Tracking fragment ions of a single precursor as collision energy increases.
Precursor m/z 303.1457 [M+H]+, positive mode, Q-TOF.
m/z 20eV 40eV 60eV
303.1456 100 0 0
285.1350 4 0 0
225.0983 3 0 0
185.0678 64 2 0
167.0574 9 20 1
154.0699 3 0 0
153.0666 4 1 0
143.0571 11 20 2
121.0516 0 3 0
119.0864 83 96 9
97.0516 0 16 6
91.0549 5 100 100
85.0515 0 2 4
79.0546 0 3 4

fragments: 185.0678 C6H9N4O3+, 167.0574 C6H7N4O2+, 143.0571 C4H7N4O2+, 119.0864 C9H11+, 97.0516 C3H5N4+
formula: C15H18N4O3
smiles: CC(C)(CC(=O)Nc1ncn(CC(=O)O)n1)c1ccccc1
